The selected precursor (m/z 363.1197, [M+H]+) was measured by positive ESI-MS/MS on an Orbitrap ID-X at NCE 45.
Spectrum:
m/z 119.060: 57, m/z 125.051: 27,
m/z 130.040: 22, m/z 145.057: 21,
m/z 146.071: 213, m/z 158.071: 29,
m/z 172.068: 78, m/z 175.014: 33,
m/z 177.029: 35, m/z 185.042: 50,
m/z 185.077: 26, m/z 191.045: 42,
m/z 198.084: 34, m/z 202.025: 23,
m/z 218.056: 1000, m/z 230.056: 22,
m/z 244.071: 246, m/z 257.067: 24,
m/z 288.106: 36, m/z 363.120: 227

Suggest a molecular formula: C16H16F2N6S. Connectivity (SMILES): CSc1nc(C(F)F)cc(N2CCN(c3ccc(C#N)nc3)CC2)n1.
